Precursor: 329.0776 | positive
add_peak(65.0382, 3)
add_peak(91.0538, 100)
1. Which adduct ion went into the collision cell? [M+H]+
2. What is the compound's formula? C17H16N2OS2
3. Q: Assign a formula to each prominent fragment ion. 91.0538 C7H7+
4. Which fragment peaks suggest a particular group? 91.0538 = benzyl/tropylium
5. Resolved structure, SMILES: O=c1[nH]c(SCc2ccccc2)nc2sc3c(c12)CCCC3
6. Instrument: Orbitrap ID-X
7. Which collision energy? 60% (normalized)
